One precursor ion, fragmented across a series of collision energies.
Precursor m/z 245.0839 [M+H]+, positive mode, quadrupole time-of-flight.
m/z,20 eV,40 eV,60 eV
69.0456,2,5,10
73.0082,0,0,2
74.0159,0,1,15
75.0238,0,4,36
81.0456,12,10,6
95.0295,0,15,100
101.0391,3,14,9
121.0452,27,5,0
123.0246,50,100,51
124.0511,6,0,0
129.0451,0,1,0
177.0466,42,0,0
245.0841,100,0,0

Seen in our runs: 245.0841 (C12H10FN4O+) tops the low-energy scan, 95.0295 (C6H4F+) tops the high-energy scan.
fragments: 177.0466 C9H6FN2O+, 95.0295 C6H4F+, 69.0456 C3H5N2+
formula: C12H9FN4O
smiles: Fc1ccccc1-c1nnc(Cn2ccnc2)o1
